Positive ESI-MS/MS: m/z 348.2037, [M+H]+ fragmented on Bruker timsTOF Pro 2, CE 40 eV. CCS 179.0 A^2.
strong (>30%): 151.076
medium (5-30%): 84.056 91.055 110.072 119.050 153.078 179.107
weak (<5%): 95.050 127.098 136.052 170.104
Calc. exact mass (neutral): 347.1957
Assigned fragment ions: 179.107 C11H15O2+; 151.076 C9H11O2+; 119.050 C8H7O+; 91.055 C7H7+; 84.056 C3H6N3+
Give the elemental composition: C17H25N5O3
What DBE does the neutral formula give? 8
What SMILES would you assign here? CCOc1ccc(C(C)NC(=O)NC(C)c2nncn2C)cc1OC
